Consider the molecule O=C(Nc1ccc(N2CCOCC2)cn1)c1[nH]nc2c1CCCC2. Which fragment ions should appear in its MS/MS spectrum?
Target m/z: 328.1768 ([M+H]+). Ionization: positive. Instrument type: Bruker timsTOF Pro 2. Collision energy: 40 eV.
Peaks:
149.0714 | 100%; 180.1135 | 31%; 310.1666 | 18%; 163.0870 | 15%; 181.1114 | 4%
